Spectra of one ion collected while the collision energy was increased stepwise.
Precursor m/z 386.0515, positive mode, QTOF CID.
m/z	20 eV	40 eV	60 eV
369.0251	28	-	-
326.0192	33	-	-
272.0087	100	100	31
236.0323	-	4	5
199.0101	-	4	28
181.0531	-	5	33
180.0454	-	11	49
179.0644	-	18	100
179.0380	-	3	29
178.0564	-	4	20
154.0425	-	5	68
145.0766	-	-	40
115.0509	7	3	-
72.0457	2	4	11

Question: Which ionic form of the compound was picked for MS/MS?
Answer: [M+H]+
Question: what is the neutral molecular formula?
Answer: C14H16ClN5O2S2
Question: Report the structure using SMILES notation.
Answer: Cc1cc(C)c(Nc2nnc(SCCC(=O)NC(N)=O)s2)c(Cl)c1
